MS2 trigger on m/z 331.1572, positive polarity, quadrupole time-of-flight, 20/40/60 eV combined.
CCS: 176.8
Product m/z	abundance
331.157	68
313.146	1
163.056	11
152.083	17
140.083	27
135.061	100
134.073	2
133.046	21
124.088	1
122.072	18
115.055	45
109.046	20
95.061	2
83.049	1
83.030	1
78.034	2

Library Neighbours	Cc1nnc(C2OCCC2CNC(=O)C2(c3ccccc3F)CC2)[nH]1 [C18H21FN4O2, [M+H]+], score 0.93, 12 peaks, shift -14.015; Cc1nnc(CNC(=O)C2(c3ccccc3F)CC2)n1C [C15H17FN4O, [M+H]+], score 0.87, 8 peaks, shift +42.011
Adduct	[M+H]+
Candidate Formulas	C17H19FN4O2 (+2.2 ppm), C13H27FO6S (-4.0 ppm), C14H25F3O3S (+6.9 ppm), C12H26O10 (-8.1 ppm); 50 CHNOPSFCl formulas within 10 ppm
Formula	C17H19FN4O2
Smiles	O=C(NCC1CCOC1c1ncn[nH]1)C1(c2ccccc2F)CC1
